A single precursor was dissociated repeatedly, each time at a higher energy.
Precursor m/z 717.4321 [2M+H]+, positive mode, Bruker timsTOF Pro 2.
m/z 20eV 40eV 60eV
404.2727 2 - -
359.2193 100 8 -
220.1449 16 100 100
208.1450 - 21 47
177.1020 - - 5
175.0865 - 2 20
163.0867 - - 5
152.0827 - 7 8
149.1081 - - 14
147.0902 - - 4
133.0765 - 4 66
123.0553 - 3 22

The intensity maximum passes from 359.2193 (C18H27N6O2+) at low energy to 220.1449 (C12H18N3O+) at high energy.
Fragments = 359.2193 C18H27N6O2+; 220.1449 C12H18N3O+; 208.1450 C11H18N3O+; 175.0865 C10H11N2O+; 149.1081 C9H13N2+; 133.0765 C8H9N2+; 123.0553 C6H7N2O+
Formula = C18H26N6O2
Smiles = n1c(C(=O)NCC2CCC(=O)N(CC)C2c2cnn(C)c2)cc(C)n1C
